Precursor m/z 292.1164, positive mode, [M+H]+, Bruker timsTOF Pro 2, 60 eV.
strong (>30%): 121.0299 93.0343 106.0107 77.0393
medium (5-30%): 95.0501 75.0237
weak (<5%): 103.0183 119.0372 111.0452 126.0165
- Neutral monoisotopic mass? 291.1082
- What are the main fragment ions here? 106.0107 C3H2F2NO+, 103.0183 C7H3O+
- Assign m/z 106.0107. C3H2F2NO+
- Molecular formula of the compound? C13H16F3NO3
- Identify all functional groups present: amide; alcohol; benzene ring; trifluoromethyl
- Enter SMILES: c1(OCC(O)CC)ccc(C(=O)NCC(F)(F)F)cc1
- Annotated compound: 4-[(2S)-2-hydroxybutoxy]-N-(2,2,2-trifluoroethyl)benzamide
